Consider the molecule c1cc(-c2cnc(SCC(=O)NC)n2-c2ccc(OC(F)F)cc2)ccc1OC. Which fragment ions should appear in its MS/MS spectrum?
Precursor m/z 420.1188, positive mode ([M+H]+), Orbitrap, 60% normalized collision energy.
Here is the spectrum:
High [above 30% of base peak]: [178.032, 288.083, 347.066]
Mid [5-30%]: [123.044, 133.065, 151.021, 261.072, 274.068, 280.067, 289.091, 304.047, 316.047, 332.042, 346.057, 361.081]
Low [below 5%]: [238.087]
